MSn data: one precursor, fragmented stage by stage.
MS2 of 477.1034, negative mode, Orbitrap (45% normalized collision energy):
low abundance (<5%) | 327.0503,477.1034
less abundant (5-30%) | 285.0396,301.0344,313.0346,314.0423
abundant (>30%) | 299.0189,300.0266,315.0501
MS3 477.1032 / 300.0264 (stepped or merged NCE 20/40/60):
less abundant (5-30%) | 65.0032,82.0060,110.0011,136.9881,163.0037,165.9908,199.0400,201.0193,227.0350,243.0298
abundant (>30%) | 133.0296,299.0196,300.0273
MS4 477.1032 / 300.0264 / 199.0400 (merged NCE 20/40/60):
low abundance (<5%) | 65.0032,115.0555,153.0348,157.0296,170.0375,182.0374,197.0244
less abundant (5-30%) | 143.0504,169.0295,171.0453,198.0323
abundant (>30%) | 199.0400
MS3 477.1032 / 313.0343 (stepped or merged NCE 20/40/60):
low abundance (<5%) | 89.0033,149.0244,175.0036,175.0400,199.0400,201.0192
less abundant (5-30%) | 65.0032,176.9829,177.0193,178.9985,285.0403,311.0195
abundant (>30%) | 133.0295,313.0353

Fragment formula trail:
C22H21O12-, minus C7H13O5 gives C15H8O7-
C22H21O12-, minus C6H12O5 gives C16H9O7-
ADDUCT: [M-H]-
FORMULA: C22H22O12
SMILES: COc1c(OC2OC(CO)C(O)C(O)C2O)cc2oc(-c3ccc(O)c(O)c3)cc(=O)c2c1O
NAME: Nepitrin
